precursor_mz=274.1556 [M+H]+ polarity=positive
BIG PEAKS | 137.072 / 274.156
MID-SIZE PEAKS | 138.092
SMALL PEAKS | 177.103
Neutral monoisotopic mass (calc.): 273.1477. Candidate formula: C15H19N3O2. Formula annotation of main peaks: 177.103 C10H13N2O+, 138.092 C8H12NO+, 137.072 C7H9N2O+. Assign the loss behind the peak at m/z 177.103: C5H7NO. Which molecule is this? N-[1-(3,5-dimethyl-1,2-oxazol-4-yl)propyl]-5-methylpyridine-3-carboxamide. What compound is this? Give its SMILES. CCC(NC(=O)c1cncc(C)c1)c1c(C)noc1C. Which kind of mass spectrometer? Bruker timsTOF Pro 2. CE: 20 eV. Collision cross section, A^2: 174.8.
